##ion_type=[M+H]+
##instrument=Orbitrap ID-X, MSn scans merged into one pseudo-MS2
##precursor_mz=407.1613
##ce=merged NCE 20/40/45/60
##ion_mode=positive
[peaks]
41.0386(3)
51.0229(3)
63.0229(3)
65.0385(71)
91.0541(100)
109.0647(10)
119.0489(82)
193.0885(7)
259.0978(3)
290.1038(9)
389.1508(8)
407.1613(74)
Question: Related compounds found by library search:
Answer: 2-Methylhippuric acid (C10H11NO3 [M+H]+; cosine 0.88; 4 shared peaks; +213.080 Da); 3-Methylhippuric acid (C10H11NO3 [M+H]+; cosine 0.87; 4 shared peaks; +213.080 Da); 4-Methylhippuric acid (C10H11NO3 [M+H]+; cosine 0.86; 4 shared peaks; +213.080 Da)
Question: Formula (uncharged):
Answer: C24H18N6O
Question: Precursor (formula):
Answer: C24H19N6O+
Question: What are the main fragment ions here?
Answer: 389.1508 C24H17N6+, 119.0489 C8H7O+, 91.0541 C7H7+
Question: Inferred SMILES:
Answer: Cc1ccccc1C(=O)Nc1ccc(-c2ccc3nnc(-c4ccccn4)n3n2)cc1
